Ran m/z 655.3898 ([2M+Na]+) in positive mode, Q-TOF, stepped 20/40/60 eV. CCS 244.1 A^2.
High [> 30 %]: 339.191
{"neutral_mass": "316.2012", "formula": "C16H24N6O", "rdbe": "8"}
